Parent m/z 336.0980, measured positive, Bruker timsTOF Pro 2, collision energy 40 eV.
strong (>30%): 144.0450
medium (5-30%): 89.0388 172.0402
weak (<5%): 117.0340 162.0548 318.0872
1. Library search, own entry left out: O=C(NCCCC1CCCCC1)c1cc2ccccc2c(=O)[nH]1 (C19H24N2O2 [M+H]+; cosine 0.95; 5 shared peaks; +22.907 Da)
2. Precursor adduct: [M+H]+
3. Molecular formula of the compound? C18H13N3O4
4. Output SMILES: O=C1COc2ccc(NC(=O)c3cc4ccccc4c(=O)[nH]3)cc2N1
